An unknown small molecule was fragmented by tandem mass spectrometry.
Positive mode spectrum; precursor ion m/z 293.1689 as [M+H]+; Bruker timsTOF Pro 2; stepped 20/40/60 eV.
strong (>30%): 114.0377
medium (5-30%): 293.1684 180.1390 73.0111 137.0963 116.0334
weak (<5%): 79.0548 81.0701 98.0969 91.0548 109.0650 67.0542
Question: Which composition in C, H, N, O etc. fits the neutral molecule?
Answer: C16H24N2OS
Question: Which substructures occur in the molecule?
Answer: secondary amine, thiazole
Question: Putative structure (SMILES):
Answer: C1(NC(C)c2sc(C)nc2C)C2CCOC2C12CCC2
Question: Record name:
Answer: N-[1-(2,4-dimethyl-1,3-thiazol-5-yl)ethyl]-4-oxaspiro[bicyclo[3.2.0]heptane-6,1'-cyclobutan]-7-amine
